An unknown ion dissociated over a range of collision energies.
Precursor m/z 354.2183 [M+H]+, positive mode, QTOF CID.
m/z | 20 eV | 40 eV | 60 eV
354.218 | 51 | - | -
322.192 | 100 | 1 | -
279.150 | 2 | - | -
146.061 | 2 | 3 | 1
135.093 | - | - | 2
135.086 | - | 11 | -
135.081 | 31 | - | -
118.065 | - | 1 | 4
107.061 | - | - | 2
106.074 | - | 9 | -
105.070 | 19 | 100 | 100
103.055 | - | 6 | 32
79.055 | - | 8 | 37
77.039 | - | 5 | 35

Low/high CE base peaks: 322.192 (C20H24N3O+) / 105.070 (C8H9+).
Question: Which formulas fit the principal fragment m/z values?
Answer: 322.192 C20H24N3O+; 135.081 C9H11O+; 105.070 C8H9+; 103.055 C8H7+; 79.055 C6H7+; 77.039 C6H5+
Question: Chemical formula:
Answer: C21H27N3O2
Question: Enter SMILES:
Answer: CCN1C(=O)CC(CNCc2cccc(COC)c2)C1c1cccnc1
